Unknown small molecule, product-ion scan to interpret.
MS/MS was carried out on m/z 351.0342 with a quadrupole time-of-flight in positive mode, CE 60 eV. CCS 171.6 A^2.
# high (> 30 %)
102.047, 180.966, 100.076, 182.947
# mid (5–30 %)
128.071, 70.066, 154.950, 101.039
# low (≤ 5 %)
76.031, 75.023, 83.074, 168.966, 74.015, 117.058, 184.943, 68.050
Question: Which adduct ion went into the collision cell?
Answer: [M+H]+
Question: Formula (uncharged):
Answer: C15H15BrN2O3
Question: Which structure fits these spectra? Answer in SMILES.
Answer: O=C(O)C1CCCN1Cc1ncc(-c2ccccc2Br)o1
